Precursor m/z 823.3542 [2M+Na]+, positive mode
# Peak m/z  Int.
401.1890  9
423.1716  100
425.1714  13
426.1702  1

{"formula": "C22H28N2O3S", "instrument": "Bruker timsTOF Pro 2", "collision_energy": "stepped 20/40/60 eV", "ccs": "290.0"}
